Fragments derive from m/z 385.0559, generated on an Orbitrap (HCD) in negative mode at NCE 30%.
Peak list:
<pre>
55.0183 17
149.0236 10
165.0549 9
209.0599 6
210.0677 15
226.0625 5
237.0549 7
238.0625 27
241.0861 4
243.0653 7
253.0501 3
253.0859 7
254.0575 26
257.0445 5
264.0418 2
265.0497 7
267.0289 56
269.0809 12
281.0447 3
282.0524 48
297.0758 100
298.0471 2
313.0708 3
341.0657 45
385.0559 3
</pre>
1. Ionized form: [M-H]-
2. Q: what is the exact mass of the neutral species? 386.0638
3. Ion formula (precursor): C19H13O9-
4. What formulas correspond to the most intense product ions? 297.0758 C17H13O5-, 282.0524 C16H10O5-, 267.0289 C15H7O5-
5. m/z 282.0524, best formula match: C16H10O5-
6. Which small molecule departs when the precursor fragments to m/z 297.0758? C2O4
7. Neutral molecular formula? C19H14O9
8. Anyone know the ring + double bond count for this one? 13
9. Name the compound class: Organooxygen compounds
10. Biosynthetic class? Polyketides / Aromatic polyketides
11. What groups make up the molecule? lactone; aldehyde; phenol; alcohol; methoxy; benzene ring
12. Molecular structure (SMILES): c12c(C=O)c(OC)cc(C)c1C(=O)Oc1c(C)c(O)c3c(c1O2)C(O)OC3=O
13. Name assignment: Stictic acid
